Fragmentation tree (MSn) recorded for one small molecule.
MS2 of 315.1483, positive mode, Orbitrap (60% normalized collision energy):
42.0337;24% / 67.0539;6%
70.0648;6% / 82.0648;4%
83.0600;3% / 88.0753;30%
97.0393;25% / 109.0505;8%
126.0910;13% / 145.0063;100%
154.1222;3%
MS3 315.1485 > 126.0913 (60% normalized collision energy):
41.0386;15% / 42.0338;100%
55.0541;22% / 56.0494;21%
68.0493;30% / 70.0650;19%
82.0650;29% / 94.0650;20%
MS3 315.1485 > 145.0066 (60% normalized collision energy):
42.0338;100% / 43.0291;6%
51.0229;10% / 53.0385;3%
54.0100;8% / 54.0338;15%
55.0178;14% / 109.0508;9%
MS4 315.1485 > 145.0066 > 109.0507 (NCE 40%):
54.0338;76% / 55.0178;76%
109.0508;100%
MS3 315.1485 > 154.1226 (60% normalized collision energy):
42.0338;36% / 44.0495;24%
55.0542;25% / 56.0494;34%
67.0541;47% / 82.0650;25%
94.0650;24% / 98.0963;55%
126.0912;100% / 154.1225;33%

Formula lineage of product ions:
C13H23N4O3S+ -(C6H11N3O2S)-> C7H12NO+
C13H23N4O3S+ -(C9H18N2O)-> C4H5N2O2S+
C13H23N4O3S+ -(C4H7N3O2S)-> C9H16NO+
{"adduct": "[M+H]+", "formula": "C13H22N4O3S", "smiles": "Cn1cc(S(=O)(=O)NCC2(N3CCOCC3)CCC2)cn1"}
